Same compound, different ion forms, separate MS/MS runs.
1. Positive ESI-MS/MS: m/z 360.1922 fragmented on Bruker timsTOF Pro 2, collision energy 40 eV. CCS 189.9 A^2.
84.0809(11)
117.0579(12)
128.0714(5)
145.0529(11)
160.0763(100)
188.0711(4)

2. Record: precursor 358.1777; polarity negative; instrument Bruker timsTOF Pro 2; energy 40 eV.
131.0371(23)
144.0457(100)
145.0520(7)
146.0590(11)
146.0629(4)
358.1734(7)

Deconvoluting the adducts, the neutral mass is 359.1849 from 360.1922 as [M+H]+, 359.1850 from 358.1777 as [M-H]-.
formula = C19H25N3O4
fragments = from the [M+H]+ precursor, 160.0763 C10H10NO+; 145.0529 C9H7NO+; 128.0714 C6H10NO2+; 117.0579 C8H7N+; 84.0809 C5H10N+
smiles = CCOC(=O)N1CCC(NC(=O)Cn2ccc3cc(OC)ccc32)CC1
